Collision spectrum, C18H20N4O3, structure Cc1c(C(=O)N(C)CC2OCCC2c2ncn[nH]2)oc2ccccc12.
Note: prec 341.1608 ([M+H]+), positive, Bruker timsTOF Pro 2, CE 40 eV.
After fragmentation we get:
strong (>30%): 159.044 [C10H7O2+]
medium (5-30%): 103.054 [C8H7+] 110.072 [C5H8N3+] 122.071 [C6H8N3+] 124.087 [C6H10N3+] 150.067 [C7H8N3O+] 152.082 [C7H10N3O+]
weak (<5%): 115.055 [C9H7+] 134.071 [C7H8N3+] 190.087 [C11H12NO2+]
CCS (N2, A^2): 182.2
